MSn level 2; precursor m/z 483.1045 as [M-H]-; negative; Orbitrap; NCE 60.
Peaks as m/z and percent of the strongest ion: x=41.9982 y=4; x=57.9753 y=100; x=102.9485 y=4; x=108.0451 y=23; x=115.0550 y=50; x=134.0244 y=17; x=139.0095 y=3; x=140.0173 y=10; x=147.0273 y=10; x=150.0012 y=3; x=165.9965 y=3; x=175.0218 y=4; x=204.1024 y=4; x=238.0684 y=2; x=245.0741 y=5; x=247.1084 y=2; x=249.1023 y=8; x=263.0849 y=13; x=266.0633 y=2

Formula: C24H24N2O5S2
Smiles: Cc1ccc(C=C2SC(=S)N(CCCCCC(=O)Nc3ccc(C(=O)O)c(O)c3)C2=O)cc1
